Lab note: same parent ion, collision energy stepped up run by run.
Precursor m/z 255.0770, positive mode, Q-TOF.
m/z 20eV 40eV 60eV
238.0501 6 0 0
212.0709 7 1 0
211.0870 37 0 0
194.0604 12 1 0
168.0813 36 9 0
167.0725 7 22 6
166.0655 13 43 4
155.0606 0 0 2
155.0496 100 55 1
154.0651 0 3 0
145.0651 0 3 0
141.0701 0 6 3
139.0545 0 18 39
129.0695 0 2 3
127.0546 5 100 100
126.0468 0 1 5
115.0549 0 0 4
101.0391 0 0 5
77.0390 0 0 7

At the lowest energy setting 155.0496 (C11H7O+) is the base peak; at the highest, 127.0546 (C10H7+) is.
adduct: [M+H-NH3]+
fragments: 211.0870 C13H11N2O+, 194.0604 C13H8NO+, 168.0813 C12H10N+, 166.0655 C12H8N+, 155.0496 C11H7O+, 139.0545 C11H7+, 127.0546 C10H7+
formula: C14H13N3O3
name: 2-[(naphthalen-2-yl)formamido]propanediamide
smiles: NC(=O)C(NC(=O)c1ccc2ccccc2c1)C(N)=O
